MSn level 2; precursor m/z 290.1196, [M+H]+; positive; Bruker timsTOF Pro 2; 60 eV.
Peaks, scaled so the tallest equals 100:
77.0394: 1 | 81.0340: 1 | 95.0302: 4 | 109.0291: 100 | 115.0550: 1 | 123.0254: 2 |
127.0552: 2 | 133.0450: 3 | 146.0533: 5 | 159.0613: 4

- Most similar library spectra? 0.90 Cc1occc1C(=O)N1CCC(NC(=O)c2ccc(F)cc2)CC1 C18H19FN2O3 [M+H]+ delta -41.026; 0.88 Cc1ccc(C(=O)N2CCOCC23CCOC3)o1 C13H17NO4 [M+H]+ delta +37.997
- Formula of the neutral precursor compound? C16H16FNO3
- Proposed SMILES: Cc1occc1C(=O)N1CCOC(c2ccc(F)cc2)C1
